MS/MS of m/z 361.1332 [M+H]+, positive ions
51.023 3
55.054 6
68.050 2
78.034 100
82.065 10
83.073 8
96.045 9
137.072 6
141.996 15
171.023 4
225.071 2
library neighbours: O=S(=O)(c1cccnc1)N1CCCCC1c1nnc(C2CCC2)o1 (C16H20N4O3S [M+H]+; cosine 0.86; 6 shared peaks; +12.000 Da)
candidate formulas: C17H20N4O3S (+0.9 ppm), C10H26ClN6O2PS (-1.3 ppm), C22H17FN2O2 (-4.1 ppm); 47 CHNOPSFCl formulas within 5 ppm
formula: C17H20N4O3S
smiles: O(CC1CCN(S(=O)(=O)c2cccnc2)C1)c1ccc(C2CC2)nn1
name: 3-cyclopropyl-6-{[1-(pyridine-3-sulfonyl)pyrrolidin-3-yl]methoxy}pyridazine
instrument: Orbitrap ID-X
collision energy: NCE 60
